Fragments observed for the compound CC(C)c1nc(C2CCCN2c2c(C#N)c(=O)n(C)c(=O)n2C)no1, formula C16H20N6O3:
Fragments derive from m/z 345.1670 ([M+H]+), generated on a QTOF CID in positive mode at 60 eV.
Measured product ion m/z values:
79.0295 19
80.0497 3
82.0290 10
92.0373 5
92.0498 3
107.0246 100
107.0609 27
119.0615 2
131.0602 2
149.0718 2
159.0555 3
176.0825 3
CCS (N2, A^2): 179.1
